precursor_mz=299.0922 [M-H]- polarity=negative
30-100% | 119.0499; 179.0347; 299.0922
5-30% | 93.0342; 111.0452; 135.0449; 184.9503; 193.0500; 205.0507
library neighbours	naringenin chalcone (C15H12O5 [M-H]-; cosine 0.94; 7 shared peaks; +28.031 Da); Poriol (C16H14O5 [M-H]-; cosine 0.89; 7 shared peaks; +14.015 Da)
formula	C17H16O5
fragments	205.0507 C11H9O4-; 179.0347 C9H7O4-; 135.0449 C8H7O2-; 119.0499 C8H7O-; 93.0342 C6H5O-
np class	Shikimates and Phenylpropanoids > Flavonoids
smiles	Oc1c(C)c(O)c2c(c1C)OC(c1ccc(O)cc1)CC2=O
name	Farrerol
reported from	Rhododendron dauricum, Rhododendron farrerae, Bauhinia glauca, Rhododendron spinuliferum and 1 more
instrument	Orbitrap ID-X
collision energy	30% (normalized)
